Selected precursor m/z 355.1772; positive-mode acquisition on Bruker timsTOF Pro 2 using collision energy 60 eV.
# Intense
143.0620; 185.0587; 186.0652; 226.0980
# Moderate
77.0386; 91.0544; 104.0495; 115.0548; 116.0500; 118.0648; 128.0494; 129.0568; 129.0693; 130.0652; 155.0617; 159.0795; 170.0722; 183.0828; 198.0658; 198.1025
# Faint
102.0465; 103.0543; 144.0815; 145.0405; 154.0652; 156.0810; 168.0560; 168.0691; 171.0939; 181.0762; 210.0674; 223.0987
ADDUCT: [M+H]+
NEUTRAL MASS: 354.1692
PRECURSOR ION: C19H23N4O3+
FRAGMENTS: 226.0980 C13H12N3O+; 198.0658 C11H8N3O+; 155.0617 C10H7N2+; 143.0620 C9H7N2+; 77.0386 C6H5+
DIAGNOSTIC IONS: 77.0386 = phenyl
FORMULA: C19H22N4O3
RDBE: 11
GROUPS: amide, alcohol, benzene ring, pyrazole
NAME: N'-(1-cyclopropyl-3-phenyl-1H-pyrazol-5-yl)-N-[(1r,3r)-3-(hydroxymethyl)cyclobutyl]ethanediamide
SMILES: O=C(Nc1cc(-c2ccccc2)nn1C1CC1)C(=O)NC1CC(CO)C1
